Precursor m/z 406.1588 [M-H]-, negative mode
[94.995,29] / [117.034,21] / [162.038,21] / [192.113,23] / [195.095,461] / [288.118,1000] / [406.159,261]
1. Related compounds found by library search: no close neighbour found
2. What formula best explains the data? C23H25N3O2S
3. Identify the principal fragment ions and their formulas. 288.118 C15H18N3OS-
4. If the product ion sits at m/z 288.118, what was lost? C8H6O
5. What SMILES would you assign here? N(C(=O)c1cccn1Cc1cccs1)C1CCCN(C(=O)Cc2ccccc2)C1
6. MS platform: Bruker timsTOF Pro 2
7. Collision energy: 20/40/60 eV combined
8. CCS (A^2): 199.6
